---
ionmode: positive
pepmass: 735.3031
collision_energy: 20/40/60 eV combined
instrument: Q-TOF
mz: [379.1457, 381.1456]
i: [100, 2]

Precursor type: [2M+Na]+
Give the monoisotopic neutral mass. 356.1558
Formula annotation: C20H24N2O2S
Rings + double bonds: 10
